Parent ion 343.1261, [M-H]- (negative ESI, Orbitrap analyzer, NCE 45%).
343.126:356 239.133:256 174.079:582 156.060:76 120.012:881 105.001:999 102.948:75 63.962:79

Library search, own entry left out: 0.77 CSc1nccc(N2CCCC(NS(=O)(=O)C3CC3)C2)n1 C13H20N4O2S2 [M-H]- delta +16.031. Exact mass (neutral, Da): 344.1341. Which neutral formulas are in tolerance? C11H20ClF3N6O (-1.6 ppm), C14H24N4O2S2 (-2.0 ppm), C10H21FN4O8 (-2.8 ppm), C14H27ClFO4P (+4.1 ppm), C14H21FN4O3S (+4.5 ppm); 37 CHNOPSFCl formulas within 5 ppm. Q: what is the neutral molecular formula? C14H24N4O2S2. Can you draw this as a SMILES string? CC(C)(C)c1nnc(N2CCCC(NS(=O)(=O)C3CC3)C2)s1.
